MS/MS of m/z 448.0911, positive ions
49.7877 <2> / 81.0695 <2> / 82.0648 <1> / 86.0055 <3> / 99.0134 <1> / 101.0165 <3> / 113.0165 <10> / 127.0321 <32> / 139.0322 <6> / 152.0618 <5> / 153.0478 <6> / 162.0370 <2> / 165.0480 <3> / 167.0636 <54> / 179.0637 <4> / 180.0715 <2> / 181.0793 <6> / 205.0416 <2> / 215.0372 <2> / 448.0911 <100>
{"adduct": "[M+H]+", "candidate_formulas": "C21H22ClN3O2S2 (-0.8 ppm), C15H22F4N3O2PS2 (+2.5 ppm), C15H27Cl2N3O4S2 (+4.1 ppm), C10H16ClF6N7O4 (-4.1 ppm), C32H11F2N (-4.8 ppm); 161 CHNOPSFCl formulas within 5 ppm", "formula": "C21H22ClN3O2S2", "fragments": "181.0793 C9H13N2S+, 167.0636 C8H11N2S+, 139.0322 C6H7N2S+, 127.0321 C5H7N2S+, 113.0165 C4H5N2S+", "smiles": "O=S(=O)(NCC1CCCN(c2nccs2)C1)c1cccc(-c2ccc(Cl)cc2)c1", "instrument": "Orbitrap ID-X", "collision_energy": "stepped or merged NCE 20/60"}
